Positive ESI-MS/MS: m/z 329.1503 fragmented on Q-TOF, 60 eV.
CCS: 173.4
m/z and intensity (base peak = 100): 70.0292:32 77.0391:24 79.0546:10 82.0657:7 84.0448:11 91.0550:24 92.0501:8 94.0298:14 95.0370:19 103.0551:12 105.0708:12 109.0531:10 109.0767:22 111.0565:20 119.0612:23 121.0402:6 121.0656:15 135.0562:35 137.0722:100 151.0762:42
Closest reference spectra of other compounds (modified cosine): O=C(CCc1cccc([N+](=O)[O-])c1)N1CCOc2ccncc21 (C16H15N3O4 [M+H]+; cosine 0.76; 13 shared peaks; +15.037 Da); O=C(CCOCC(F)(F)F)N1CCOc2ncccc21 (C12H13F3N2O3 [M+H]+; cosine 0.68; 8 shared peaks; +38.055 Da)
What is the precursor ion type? [M+H]+
What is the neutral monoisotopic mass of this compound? 328.1423
Top-ranked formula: C18H20N2O4
MS2 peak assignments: 151.0762 C9H11O2+; 137.0722 C7H9N2O+; 135.0562 C7H7N2O+; 119.0612 C7H7N2+; 109.0767 C6H9N2+; 91.0550 C7H7+; 77.0391 C6H5+; 70.0292 C3H4NO+
Which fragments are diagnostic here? 91.0550 = benzyl/tropylium, 77.0391 = phenyl
Detected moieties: amide, methoxy, benzene ring, pyridine
Deduced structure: COc1cc(CCC(=O)N2CCOc3ccncc32)cc(OC)c1
